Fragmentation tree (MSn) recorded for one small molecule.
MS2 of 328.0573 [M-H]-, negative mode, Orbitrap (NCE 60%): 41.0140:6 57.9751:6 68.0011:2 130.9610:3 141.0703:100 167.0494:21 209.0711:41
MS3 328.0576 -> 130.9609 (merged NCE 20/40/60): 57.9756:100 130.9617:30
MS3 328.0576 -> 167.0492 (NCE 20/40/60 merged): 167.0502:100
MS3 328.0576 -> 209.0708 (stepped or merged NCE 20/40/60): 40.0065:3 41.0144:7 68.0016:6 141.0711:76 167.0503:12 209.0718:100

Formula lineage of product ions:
C16H14N3OS2- -(C14H13O)-> C2HN3S2-
C16H14N3OS2- -(C4H7N3S2)-> C12H7O-
{"formula": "C16H15N3OS2", "smiles": "CCSc1nnc(NC(=O)Cc2cccc3ccccc23)s1"}
